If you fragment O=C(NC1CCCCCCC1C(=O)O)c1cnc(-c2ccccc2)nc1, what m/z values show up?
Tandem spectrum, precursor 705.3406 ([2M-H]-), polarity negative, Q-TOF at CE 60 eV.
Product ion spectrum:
Mz = [155.0608, 198.0667, 308.1753, 352.1666];
intensity = [0.03, 0.24, 0.04, 1.00];
assignment = ["C10H7N2-", "C11H8N3O-", "C19H22N3O-", "C20H22N3O3-"]
CCS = 271.2
